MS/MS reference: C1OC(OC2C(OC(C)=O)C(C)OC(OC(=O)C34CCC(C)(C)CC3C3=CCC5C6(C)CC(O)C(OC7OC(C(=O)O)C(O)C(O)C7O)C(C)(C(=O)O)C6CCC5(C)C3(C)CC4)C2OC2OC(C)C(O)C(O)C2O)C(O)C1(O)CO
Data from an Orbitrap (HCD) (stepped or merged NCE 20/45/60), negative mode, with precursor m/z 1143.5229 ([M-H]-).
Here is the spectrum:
{"mzs": [59.0134,71.0135,72.9927,73.0291,85.0292,89.0241,101.0242,103.0033,113.0241,131.0347,193.0345], "intensities": [247,335,710,243,375,287,315,273,1000,304,830], "assignment": ["C2H3O2-","C3H3O2-","C2HO3-","C3H5O2-","C4H5O2-","C3H5O3-","C4H5O3-","C3H3O4-","C5H5O3-","C5H7O4-","C6H9O7-"]}
